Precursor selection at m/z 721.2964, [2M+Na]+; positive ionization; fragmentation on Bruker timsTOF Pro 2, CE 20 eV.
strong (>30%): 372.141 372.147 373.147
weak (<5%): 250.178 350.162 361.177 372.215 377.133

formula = C19H19N5O2
